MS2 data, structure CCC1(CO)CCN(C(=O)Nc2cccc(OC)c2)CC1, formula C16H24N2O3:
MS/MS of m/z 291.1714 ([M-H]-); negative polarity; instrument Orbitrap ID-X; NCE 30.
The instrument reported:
(122.0606 24) = C7H8NO-;(138.0920 5) = C8H12NO-;(140.1074 9) = C8H14NO-;(142.1231 100) = C8H16NO-;(148.0395 7) = C8H6NO2-;(160.1338 6);(291.1708 20) = C16H23N2O3-
